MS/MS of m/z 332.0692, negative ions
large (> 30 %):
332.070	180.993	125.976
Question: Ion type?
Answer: [M-H]-
Question: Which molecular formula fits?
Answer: C13H14F3N3O2S
Question: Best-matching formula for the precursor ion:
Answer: C13H13F3N3O2S-
Question: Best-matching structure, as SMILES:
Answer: COc1ccc(OC)c(CNc2nnc(CC(F)(F)F)s2)c1
Question: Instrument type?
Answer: Bruker timsTOF Pro 2
Question: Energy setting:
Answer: stepped 20/40/60 eV
Question: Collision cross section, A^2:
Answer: 173.8
